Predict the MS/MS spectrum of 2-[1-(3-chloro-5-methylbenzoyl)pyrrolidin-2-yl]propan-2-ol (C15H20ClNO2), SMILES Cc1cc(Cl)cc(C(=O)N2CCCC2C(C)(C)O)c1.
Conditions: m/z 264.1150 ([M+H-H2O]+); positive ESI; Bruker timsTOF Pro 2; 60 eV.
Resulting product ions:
[72.984,3]  [89.039,68] [C7H5+]  [99.000,31]  [125.016,100] [C7H6Cl+]  [153.011,7] [C8H6ClO+]
CCS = 161.6
